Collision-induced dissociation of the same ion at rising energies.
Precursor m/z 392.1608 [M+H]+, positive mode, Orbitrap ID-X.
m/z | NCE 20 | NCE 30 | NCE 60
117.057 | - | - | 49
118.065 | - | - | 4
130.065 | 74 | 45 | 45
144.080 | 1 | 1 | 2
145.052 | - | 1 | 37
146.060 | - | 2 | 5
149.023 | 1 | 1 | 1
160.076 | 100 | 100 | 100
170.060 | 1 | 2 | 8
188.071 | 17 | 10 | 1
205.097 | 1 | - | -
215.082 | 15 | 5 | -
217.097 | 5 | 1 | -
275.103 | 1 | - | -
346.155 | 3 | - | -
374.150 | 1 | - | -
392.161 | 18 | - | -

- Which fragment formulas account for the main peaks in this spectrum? 215.082 C12H11N2O2+, 188.071 C11H10NO2+, 160.076 C10H10NO+, 145.052 C9H7NO+, 130.065 C9H8N+, 117.057 C8H7N+
- MolecularFormula: C22H21N3O4
- What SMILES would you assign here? COc1ccc2c(ccn2CC(=O)NC(Cc2c[nH]c3ccccc23)C(=O)O)c1
